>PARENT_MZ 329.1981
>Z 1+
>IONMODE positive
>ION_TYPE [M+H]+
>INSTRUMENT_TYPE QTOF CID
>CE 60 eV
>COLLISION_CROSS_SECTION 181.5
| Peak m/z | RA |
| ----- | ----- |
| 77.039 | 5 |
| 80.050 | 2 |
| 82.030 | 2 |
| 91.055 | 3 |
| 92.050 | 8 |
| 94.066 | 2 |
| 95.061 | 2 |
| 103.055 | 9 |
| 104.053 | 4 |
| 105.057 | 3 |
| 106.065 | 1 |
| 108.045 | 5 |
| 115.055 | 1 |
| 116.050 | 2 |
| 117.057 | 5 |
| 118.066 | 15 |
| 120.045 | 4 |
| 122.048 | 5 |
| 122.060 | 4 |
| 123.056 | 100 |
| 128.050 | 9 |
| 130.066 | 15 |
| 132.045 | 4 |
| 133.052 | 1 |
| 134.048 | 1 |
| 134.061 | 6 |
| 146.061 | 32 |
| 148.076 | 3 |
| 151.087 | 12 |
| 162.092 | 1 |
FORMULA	C18H24N4O2
SMILES	CCn1nc(C)c(C(=O)N2CCC(c3cccnc3OC)C2)c1C
